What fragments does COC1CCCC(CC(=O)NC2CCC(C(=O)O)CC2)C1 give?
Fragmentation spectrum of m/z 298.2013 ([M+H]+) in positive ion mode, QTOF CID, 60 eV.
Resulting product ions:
77.0396,12 (C6H5+);
79.0552,38 (C6H7+);
81.0708,100 (C6H9+);
83.0862,3 (C6H11+);
93.0701,4 (C7H9+);
95.0864,26 (C7H11+);
98.0971,2 (C6H12N+);
126.0924,29 (C7H12NO+)
CCS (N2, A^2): 175.5
